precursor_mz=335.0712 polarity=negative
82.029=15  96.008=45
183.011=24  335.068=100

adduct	[M-H]-
candidate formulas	C11H19ClF2O7 (-0.8 ppm), C15H16N2O5S (+1.4 ppm), C13H18FO7P (+3.2 ppm), C10H17ClN6O3S (+4.0 ppm), C10H17ClF4N4S (-4.1 ppm); 54 CHNOPSFCl formulas within 5 ppm
formula	C15H16N2O5S
rdbe	9
smiles	CC(=O)c1cccc(S(=O)(=O)N2CC(N3C(=O)CCC3=O)C2)c1
instrument	Orbitrap ID-X
collision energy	20% (normalized)
